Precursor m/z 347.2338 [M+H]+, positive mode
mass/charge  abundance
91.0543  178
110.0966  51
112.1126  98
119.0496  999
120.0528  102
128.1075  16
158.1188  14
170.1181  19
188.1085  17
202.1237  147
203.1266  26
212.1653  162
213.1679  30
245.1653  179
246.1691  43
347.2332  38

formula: C20H30N2O3
precursor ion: C20H31N2O3+
smiles: Cc1ccccc1C(=O)NC1CCN(CCOCC2CCCO2)CC1
instrument: Bruker timsTOF Pro 2
collision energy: 40 eV
ccs: 185.6
